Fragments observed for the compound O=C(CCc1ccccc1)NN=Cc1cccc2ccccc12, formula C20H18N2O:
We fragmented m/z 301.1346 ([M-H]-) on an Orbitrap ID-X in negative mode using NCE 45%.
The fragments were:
dominant, > 30 %: 41.9980 [CNO-], 52.0187 [C3H2N-], 130.0655 [C9H8N-], 141.0703, 148.0760 [C9H10NO-]
intermediate, 5–30 %: 131.0496 [C9H7O-], 152.0498 [C11H6N-], 167.0609 [C11H7N2-], 169.0763 [C11H9N2-]
minor, ≤ 5 %: 301.1343 [C20H17N2O-]
